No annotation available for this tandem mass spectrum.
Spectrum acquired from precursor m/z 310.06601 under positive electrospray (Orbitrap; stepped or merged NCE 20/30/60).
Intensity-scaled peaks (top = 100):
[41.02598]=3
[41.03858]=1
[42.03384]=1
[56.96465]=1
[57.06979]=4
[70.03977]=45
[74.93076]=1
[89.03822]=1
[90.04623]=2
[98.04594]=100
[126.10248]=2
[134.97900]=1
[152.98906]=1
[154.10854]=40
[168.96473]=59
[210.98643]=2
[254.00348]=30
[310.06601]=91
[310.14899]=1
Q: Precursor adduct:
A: [M+H]+
Q: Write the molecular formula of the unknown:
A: C12H16BrN5
Q: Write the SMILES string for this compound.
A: CCCCn1nnc(NCc2ccc(Br)cc2)n1
